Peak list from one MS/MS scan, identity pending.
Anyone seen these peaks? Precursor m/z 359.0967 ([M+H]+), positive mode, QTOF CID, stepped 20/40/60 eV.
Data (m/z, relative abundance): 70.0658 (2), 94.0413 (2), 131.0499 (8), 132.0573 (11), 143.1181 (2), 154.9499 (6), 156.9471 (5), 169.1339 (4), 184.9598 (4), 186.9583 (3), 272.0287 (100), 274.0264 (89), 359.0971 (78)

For [M+H]+ the neutral molecule weighs 359.0967 - 1.0073 = 358.0894.
Elemental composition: C15H23BrN2O3, +0.6 ppm, RDBE 5.
Top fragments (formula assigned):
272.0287 C11H15BrNO2+, loss of C4H9NO
184.9598 C7H6BrO+, loss of C8H18N2O2
169.1339 C9H17N2O+, loss of C6H7BrO2
154.9499 C6H4Br+, loss of C9H20N2O3
132.0573 C9H8O+, loss of C6H16BrN2O2
131.0499 C9H7O+, loss of C6H17BrN2O2
Q: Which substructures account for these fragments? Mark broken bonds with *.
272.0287 *CN(C)CC(O)COc1cccc(Br)c1
184.9598 *COc1cccc(Br)c1
169.1339 *CC(*)CN(C)CC(=O)NC(C)C
154.9499 *c1cccc(Br)c1
Annotated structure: 2-{[3-(3-bromophenoxy)-2-hydroxypropyl](methyl)amino}-N-(propan-2-yl)acetamide (C15H23BrN2O3), CC(C)NC(=O)CN(C)CC(O)COc1cccc(Br)c1
